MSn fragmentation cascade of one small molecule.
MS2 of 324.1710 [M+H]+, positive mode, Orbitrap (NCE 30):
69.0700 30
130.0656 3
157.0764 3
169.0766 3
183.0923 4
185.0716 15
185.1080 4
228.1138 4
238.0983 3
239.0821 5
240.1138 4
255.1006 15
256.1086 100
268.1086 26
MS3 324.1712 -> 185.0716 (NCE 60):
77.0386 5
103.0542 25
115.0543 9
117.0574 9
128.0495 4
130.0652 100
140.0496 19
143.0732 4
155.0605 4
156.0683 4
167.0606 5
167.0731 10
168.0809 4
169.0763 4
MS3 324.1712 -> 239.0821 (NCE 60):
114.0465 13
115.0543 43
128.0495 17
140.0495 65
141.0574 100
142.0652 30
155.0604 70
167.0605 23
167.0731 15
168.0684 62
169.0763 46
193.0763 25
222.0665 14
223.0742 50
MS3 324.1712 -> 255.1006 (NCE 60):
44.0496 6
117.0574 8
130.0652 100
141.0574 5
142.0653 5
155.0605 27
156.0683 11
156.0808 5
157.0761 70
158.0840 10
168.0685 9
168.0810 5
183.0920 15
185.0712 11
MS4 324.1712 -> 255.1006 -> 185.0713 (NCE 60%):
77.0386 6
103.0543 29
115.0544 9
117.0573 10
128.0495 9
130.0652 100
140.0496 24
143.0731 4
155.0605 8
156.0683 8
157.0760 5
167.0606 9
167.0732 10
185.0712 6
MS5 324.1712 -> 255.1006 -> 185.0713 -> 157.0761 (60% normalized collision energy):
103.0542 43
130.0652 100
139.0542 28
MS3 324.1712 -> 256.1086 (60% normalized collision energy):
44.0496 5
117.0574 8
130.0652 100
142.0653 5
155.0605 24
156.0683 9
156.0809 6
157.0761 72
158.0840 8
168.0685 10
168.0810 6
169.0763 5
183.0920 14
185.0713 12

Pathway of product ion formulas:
C19H22N3O2+ -(C8H13NO)-> C11H9N2O+
C19H22N3O2+ -(C5H11N)-> C14H11N2O2+
C19H22N3O2+ -(C5H9)-> C14H13N3O2+ -(C3H4NO)-> C11H9N2O+ -(CO)-> C10H9N2+
C19H22N3O2+ -(C5H8)-> C14H14N3O2+
Q: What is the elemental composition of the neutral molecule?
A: C19H21N3O2
Q: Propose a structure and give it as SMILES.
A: C=CC(C)(C)c1[nH]c2ccccc2c1C=C1NC(=O)C(C)NC1=O
Q: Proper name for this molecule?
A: neoechinulin A
Q: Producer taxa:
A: Aspergillus ruber, Aspergillus amstelodami, Aspergillus stellatus, among others
